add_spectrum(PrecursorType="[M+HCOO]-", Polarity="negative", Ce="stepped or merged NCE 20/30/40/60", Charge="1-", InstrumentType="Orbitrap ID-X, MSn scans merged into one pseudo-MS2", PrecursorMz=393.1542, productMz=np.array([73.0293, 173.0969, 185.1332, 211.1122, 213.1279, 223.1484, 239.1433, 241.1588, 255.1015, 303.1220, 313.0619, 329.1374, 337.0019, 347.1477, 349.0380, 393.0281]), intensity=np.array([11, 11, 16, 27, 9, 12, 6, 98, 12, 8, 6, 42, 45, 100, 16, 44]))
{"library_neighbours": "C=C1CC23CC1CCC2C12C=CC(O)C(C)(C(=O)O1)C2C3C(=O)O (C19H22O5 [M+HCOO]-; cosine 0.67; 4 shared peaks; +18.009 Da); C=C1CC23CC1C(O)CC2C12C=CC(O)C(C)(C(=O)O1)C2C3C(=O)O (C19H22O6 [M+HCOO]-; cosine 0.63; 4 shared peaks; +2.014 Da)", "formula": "C19H24O6", "precursor_ion": "C20H25O8-", "fragments": "347.1477 C19H23O6-, 329.1374 C19H21O5-, 241.1588 C17H21O-", "np_class": "Terpenoids > Diterpenoids > Gibberellins", "groups": "carboxylic acid, lactone, alcohol", "smiles": "C=C1CC23CC1CCC2C12OC(=O)C(C)(C(O)CC1O)C2C3C(=O)O", "name": "Gibberellin A54", "main_genus": "Gibberella"}
